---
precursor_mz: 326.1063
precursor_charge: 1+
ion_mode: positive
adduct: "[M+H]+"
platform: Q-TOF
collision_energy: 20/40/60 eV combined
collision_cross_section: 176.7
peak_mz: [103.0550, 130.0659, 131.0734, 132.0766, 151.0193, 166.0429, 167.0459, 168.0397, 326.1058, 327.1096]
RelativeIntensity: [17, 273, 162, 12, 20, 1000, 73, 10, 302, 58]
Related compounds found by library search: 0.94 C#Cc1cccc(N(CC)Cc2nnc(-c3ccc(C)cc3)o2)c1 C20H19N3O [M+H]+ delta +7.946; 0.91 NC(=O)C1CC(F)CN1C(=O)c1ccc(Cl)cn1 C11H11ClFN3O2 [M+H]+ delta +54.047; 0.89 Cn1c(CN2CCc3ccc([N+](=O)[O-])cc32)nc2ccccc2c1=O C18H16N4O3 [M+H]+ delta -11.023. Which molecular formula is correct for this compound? C18H16ClN3O. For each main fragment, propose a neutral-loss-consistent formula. 166.0429 C9H9ClN+; 131.0734 C9H9N+; 130.0659 C9H8N+. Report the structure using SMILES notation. Cn1c(CN2CCc3c(Cl)cccc32)nc2ccccc2c1=O.
